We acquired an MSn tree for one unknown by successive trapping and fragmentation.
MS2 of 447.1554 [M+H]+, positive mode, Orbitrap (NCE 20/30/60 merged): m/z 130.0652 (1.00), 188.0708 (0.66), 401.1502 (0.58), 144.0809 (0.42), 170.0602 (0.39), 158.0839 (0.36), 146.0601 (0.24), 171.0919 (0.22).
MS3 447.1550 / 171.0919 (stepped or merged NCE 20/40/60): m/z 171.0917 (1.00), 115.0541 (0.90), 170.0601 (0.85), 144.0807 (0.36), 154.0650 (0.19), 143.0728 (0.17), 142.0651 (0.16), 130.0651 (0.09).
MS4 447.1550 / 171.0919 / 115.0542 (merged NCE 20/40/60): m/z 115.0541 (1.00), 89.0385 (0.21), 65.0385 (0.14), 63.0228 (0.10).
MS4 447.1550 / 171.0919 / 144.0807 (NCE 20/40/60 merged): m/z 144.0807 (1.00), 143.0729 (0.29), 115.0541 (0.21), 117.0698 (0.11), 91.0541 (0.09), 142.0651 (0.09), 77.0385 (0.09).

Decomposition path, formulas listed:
C25H23N2O6+, minus C14H12O6 gives C11H11N2+, minus C2H4N2 gives C9H7+
C25H23N2O6+, minus C14H12O6 gives C11H11N2+, minus CHN gives C10H10N+
Question: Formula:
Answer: C25H22N2O6
Question: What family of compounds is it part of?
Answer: Carboxylic acids and derivatives / Amino acids, peptides, and analogues
Question: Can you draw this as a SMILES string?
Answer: c1cc2c3c(c(=O)oc2cc1OCC(=O)NC(Cc1c[nH]c2ccccc12)C(=O)O)CCC3
